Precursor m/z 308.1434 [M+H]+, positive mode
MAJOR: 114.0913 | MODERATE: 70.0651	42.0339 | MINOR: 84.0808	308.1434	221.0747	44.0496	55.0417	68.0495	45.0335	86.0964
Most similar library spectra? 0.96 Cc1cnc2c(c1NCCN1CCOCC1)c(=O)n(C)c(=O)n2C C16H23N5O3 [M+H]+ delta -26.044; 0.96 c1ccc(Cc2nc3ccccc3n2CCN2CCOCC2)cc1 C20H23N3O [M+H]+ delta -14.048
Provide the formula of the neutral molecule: C15H21N3O2S
Top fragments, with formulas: 114.0913 C6H12NO+; 84.0808 C5H10N+; 70.0651 C4H8N+; 42.0339 C2H4N+
Molecule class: Organoheterocyclic compounds > Benzimidazoles
Identified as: Fabomotizole
Give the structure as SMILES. CCOc1ccc2nc(SCCN3CCOCC3)[nH]c2c1
Which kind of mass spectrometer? Orbitrap ID-X, MSn scans merged into one pseudo-MS2
Which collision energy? merged NCE 20/30/40/60
